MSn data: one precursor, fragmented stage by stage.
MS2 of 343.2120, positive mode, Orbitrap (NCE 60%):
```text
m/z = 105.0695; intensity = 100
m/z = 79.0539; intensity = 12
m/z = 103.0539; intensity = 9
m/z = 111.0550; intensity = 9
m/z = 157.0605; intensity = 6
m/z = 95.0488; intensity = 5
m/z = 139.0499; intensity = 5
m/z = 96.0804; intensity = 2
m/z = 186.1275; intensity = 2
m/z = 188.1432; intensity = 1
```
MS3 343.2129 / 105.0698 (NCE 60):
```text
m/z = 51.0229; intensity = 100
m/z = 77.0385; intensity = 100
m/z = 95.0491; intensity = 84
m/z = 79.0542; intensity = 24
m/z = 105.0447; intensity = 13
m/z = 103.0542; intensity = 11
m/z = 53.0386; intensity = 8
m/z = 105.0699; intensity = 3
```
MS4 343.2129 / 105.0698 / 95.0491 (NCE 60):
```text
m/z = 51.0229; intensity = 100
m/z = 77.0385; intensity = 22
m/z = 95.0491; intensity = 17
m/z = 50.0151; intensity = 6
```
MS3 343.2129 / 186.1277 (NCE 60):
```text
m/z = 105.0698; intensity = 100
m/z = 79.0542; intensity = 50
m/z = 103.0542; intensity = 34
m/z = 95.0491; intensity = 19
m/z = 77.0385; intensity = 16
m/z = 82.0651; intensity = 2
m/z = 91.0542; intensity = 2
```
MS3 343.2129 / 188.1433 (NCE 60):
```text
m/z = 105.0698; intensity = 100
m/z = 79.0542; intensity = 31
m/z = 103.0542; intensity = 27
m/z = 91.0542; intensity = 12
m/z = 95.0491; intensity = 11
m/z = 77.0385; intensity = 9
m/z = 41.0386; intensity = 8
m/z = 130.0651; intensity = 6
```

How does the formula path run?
C19H27N4O2+, minus C11H18N4O2 gives C8H9+
C19H27N4O2+, minus C6H11N3O2 gives C13H16N+
C19H27N4O2+, minus C6H9N3O2 gives C13H18N+
Adduct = [M+H]+
Formula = C19H26N4O2
Smiles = CN1N=C(C(=O)NCC2CCN(CCc3ccccc3)C2)CCC1=O
